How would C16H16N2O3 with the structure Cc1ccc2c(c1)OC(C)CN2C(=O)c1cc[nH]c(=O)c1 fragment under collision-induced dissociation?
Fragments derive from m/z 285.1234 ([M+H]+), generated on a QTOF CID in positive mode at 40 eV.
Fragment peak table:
over 30%: 94.0296 / 95.0376 / 122.0246 / 134.0611 / 163.1001
5 to 30%: 66.0341 / 77.0265 / 148.0765 / 162.0921 / 186.0932 / 215.0827 / 243.1135
up to 5%: 67.0182 / 122.0612 / 147.0682 / 242.0812
CCS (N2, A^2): 169.9
